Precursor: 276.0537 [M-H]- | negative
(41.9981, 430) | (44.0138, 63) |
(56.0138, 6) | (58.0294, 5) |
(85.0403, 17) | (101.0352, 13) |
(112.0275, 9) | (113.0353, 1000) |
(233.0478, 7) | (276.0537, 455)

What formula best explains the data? C13H12ClN3O2
Class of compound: Organoheterocyclic compounds > Azolidines > Imidazolidines
Predicted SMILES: CN1C(=O)NC(Cc2c[nH]c3c(Cl)cccc23)C1=O
Chemical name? Necrostatin 2
MS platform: Orbitrap ID-X
Collision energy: stepped or merged NCE 20/30/60
